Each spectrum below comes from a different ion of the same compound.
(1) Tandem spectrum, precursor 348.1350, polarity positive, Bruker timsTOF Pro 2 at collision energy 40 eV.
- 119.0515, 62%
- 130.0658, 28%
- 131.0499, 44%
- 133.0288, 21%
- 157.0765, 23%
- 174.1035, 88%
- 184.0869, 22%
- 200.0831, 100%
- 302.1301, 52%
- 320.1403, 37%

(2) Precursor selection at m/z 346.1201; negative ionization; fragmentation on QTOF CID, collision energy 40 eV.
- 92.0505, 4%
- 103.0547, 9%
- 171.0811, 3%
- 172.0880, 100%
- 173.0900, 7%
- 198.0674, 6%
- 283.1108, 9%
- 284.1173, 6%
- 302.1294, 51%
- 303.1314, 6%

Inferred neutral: 347.1277 from 348.1350 as [M+H]+; 347.1274 from 346.1201 as [M-H]-
- Based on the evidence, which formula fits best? C20H17N3O3
- Fragmentation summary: from the [M+H]+ precursor, 302.1301 C19H16N3O+, 200.0831 C11H10N3O+, 174.1035 C10H12N3+, 131.0499 C9H7O+, 119.0515 C8H7O+
- Best-matching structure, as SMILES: O1C(=O)c2ccccc2CC1C(=O)Nc1c(C)cnn1-c1ccccc1
